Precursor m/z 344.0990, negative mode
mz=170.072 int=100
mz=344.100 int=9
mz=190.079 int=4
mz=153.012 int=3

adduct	[M-H]-
formula	C16H16FN5OS
smiles	CC(NC(=O)Nc1ccnn1Cc1ccccc1F)c1nccs1
instrument	Bruker timsTOF Pro 2
collision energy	20 eV
ccs	180.6
